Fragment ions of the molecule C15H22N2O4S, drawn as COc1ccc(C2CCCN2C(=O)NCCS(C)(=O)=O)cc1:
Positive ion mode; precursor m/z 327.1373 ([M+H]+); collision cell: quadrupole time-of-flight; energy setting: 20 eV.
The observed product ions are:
strong (>30%): 70.065 [C4H8N+] 204.103 [C12H14NO2+] 219.080 [C8H15N2O3S+]
medium (5-30%): 124.043 [C3H10NO2S+] 135.045 161.096 [C11H13O+] 221.078 327.138 [C15H23N2O4S+]
weak (<5%): 150.023 [C4H8NO3S+]
CCS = 171.3
